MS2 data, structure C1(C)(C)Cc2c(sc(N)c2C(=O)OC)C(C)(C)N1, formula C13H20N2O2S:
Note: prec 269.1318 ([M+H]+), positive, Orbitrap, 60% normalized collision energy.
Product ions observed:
- S (over 30%): 58.0648; 180.0477
- M (5 to 30%): 125.0415; 152.0162; 198.0583
- W (up to 5%): 91.0539; 113.0416; 118.0649
